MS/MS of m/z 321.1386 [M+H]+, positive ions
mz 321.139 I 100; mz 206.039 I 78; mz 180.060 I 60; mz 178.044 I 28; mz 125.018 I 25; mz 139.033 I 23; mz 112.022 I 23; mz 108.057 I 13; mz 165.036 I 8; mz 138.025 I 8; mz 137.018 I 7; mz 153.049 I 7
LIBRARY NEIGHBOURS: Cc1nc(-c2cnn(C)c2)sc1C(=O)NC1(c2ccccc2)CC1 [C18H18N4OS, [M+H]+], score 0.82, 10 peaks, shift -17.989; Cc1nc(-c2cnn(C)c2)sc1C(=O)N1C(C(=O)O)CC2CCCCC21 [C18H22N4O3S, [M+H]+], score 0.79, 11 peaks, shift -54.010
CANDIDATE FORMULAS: C11H23ClF2N2O4 (-0.4 ppm), C15H20N4O2S (+2.0 ppm), C10H18F2N8S (-9.4 ppm); 47 CHNOPSFCl formulas within 10 ppm
FORMULA: C15H20N4O2S
PRECURSOR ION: C15H21N4O2S+
GROUPS: amide, pyrazole, thiazole
NAME: 4-methyl-2-(1-methyl-1H-pyrazol-4-yl)-N-[2-(oxolan-2-yl)ethyl]-1,3-thiazole-5-carboxamide
SMILES: Cc1nc(-c2cnn(C)c2)sc1C(=O)NCCC1CCCO1
INSTRUMENT: Bruker timsTOF Pro 2
COLLISION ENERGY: stepped 20/40/60 eV
CCS: 179.8
